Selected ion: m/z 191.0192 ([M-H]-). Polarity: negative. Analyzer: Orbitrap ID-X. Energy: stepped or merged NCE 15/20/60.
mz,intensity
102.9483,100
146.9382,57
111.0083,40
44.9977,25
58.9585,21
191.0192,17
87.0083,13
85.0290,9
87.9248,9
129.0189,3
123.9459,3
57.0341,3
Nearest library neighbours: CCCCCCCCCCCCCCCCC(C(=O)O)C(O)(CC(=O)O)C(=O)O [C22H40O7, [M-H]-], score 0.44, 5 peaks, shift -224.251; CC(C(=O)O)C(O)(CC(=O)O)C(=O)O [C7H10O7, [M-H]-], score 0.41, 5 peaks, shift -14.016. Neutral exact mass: 192.0270. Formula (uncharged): C6H8O7. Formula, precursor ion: C6H7O7-. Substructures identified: carboxylic acid; alcohol. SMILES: OC(=O)CC(O)(CC(=O)O)C(=O)O. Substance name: citric acid.
